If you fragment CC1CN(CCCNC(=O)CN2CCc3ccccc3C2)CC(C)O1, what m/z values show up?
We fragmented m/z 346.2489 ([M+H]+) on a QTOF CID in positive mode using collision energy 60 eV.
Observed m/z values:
91.0547 77
105.0703 86
117.0705 207
119.0862 150
130.0659 71
131.0734 158
144.0814 91
146.0971 999
